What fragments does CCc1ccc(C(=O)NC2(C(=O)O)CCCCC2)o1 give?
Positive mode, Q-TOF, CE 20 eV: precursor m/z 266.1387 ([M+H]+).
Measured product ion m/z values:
s, 30-100%: 220.1339,123.0446
m, 5-30%: 98.0967
w, 0-5%: 266.1385,140.0709
